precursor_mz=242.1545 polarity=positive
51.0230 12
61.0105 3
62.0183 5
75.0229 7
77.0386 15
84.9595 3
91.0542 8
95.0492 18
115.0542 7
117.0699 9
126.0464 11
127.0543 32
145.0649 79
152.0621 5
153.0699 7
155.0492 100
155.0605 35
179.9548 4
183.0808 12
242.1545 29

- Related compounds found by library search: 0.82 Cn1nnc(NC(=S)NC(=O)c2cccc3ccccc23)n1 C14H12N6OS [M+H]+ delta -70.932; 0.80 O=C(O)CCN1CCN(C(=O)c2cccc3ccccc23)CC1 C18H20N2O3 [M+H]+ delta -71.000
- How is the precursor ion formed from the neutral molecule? [M]+
- Give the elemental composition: C16H20NO+
- Can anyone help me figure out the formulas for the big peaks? 155.0492 C11H7O+, 127.0543 C10H7+, 77.0386 C6H5+
- Substructure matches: ketone, quaternary ammonium, benzene ring
- Name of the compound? beta-NETA
- Which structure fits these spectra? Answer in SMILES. C[N+](C)(C)CCC(=O)c1ccc2ccccc2c1
- Which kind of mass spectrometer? Orbitrap ID-X, MSn scans merged into one pseudo-MS2
- CE: NCE 20/40/45/60 merged
